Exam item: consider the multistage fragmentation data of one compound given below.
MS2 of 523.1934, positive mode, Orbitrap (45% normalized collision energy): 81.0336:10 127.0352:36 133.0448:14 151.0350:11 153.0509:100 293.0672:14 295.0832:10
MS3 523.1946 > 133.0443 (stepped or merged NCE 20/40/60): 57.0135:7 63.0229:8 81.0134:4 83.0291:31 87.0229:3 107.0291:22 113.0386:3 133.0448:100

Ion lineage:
C23H29F2N6O4S+ -(C14H23FN6O4S)-> C9H6F+
adduct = [M+H]+
formula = C23H28F2N6O4S
smiles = CCCSc1nc(NC2CC2c2ccc(F)c(F)c2)c2nnn(C3CC(OCCO)C(O)C3O)c2n1
name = Ticagrelor
